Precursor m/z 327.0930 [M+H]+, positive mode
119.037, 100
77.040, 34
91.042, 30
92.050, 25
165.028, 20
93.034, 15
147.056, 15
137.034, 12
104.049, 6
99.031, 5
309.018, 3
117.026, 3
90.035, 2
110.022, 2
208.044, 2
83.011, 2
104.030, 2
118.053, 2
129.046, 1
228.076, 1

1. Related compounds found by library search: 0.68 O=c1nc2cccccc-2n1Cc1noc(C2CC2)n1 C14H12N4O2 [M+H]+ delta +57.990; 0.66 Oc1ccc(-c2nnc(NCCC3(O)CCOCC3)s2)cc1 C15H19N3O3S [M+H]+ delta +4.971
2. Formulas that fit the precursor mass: C12H22O6S2 (-0.2 ppm), C11H9F3N8O (+1.8 ppm), C8H16ClFN8OS (+5.2 ppm), C7H15ClF4N6O2 (-7.3 ppm); 83 CHNOPSFCl formulas within 10 ppm
3. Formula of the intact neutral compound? C11H9F3N8O
4. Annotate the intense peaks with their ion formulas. 99.031 C2H3N4O+
5. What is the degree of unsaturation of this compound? 10
6. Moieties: benzene ring, trifluoromethyl
7. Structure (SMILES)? C(c1nnnn1CC(F)(F)F)n1nnn(-c2ccccc2)c1=O
8. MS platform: Bruker timsTOF Pro 2
9. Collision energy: 40 eV
10. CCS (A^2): 167.1
